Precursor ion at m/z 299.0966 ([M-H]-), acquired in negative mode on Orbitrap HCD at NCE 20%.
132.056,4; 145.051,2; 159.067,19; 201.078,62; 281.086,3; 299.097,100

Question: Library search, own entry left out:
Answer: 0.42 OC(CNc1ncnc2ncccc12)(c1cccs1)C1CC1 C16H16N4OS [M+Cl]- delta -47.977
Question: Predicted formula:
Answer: C15H16N4OS
Question: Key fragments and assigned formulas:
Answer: 201.078 C10H9N4O-; 159.067 C8H7N4-; 132.056 C7H6N3-
Question: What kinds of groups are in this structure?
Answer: alcohol; pyridine; thiophene; pyrimidine
Question: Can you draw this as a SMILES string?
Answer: c1cncc2ncnc(NCC(C)(O)Cc3ccsc3)c12
